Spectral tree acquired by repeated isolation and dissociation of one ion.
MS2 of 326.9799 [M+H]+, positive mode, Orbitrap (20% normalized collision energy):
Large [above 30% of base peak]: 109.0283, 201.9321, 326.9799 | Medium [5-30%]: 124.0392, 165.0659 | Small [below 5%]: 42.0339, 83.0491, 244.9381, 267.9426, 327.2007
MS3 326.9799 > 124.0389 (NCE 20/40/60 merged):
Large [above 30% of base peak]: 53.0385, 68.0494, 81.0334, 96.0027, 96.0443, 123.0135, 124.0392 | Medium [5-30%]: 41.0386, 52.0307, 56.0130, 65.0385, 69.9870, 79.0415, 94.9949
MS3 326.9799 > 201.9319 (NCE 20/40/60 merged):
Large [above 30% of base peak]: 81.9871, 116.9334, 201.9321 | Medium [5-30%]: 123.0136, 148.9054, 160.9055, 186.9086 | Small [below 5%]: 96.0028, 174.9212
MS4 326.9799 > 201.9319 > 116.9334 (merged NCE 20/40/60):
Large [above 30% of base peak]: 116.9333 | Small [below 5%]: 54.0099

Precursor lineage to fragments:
C12H12BrN2O2S+ -(C6H6BrNS)-> C6H6NO2+
C12H12BrN2O2S+ -(C6H7NO2)-> C6H5BrNS+
Q: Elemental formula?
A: C12H11BrN2O2S
Q: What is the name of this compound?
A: N'-[1-(5-bromo-2-thienyl)ethylidene]-2-methyl-3-furohydrazide
Q: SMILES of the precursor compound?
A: CC(=NNC(=O)c1ccoc1C)c1ccc(Br)s1
